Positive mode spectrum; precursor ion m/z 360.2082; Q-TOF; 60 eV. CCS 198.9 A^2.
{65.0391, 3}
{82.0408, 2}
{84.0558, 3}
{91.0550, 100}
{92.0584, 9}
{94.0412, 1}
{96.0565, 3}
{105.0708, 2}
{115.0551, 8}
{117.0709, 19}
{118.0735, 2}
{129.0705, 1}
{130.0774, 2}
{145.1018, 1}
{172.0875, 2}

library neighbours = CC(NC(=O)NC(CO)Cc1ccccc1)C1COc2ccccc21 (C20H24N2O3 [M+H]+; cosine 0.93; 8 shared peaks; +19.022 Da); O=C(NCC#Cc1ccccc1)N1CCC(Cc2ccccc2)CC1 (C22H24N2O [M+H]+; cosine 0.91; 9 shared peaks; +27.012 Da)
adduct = [M+H]+
neutral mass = 359.1998
formula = C23H25N3O
fragments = 117.0709 C9H9+; 115.0551 C9H7+; 91.0550 C7H7+
diagnostic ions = 91.0550 = benzyl/tropylium
smiles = O=C(Nc1cnn(CC2CC2)c1)C(CCc1ccccc1)c1ccccc1
